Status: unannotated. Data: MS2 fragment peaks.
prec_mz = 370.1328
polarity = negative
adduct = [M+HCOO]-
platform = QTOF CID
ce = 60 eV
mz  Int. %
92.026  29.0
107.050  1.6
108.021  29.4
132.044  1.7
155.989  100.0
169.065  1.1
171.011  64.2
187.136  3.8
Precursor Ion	C17H24NO6S-
Fragments	171.011 C7H7O3S-, 155.989 C6H4O3S-, 108.021 C6H4O2-
Formula	C16H23NO4S
Name	N-cycloheptyl-2-(4-methanesulfonylphenoxy)acetamide
Smiles	CS(=O)(=O)c1ccc(OCC(=O)NC2CCCCCC2)cc1
